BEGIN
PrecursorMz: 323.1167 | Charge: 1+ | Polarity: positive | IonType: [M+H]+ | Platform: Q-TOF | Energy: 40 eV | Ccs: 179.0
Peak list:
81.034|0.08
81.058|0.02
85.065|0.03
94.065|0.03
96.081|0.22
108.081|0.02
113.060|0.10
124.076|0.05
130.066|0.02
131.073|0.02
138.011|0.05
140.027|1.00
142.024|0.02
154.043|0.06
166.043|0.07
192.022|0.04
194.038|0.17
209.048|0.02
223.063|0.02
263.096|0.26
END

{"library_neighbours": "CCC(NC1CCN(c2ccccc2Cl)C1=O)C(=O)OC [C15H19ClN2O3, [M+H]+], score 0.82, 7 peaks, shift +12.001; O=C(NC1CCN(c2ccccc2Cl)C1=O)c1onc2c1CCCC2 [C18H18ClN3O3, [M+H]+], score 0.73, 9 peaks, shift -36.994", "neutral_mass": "322.1084", "formula": "C16H19ClN2O3", "fragments": "263.096 C14H16ClN2O+, 140.027 C7H7ClN+, 96.081 C6H10N+", "groups": "ester; lactam; methoxy; secondary amine; benzene ring; aryl chloride", "smiles": "COC(=O)C(NC1CCN(c2cccc(Cl)c2)C1=O)C1CC1"}
